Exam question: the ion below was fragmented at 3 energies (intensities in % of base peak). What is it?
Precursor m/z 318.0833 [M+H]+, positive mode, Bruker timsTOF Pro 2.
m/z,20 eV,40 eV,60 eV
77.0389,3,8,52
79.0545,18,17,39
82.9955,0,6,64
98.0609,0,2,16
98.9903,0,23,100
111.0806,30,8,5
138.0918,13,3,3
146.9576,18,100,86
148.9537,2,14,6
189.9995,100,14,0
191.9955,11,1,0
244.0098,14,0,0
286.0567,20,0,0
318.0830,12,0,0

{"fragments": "286.0567 C12H16NO3S2+; 244.0098 C9H10NO3S2+; 189.9995 C6H8NO2S2+; 146.9576 C4H3O2S2+; 138.0918 C8H12NO+; 111.0806 C7H11O+; 98.0609 C5H8NO+; 82.9955 C4H3S+", "formula": "C13H19NO4S2", "smiles": "COC1CCC2OCCN(S(=O)(=O)c3cccs3)C2C1"}
